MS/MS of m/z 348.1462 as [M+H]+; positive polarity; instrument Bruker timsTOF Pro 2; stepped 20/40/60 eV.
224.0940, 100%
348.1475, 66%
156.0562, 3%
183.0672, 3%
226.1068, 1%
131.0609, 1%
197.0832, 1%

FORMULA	C19H17N5O2
PRECURSOR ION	C19H18N5O2+
FRAGMENTS	224.0940 C12H10N5+
RDBE	14
SMILES	Cn1cnc2c(Nc3ccc(Oc4ccc(CO)cc4)cc3)ncnc21
NAME	(4-{4-[(9-methyl-9H-purin-6-yl)amino]phenoxy}phenyl)methanol
